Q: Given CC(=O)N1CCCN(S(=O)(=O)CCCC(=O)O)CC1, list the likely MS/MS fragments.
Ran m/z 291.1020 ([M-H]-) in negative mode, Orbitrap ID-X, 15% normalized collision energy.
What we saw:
64.970(2)
101.024(16)
148.991(21)
205.064(100)
291.101(27)
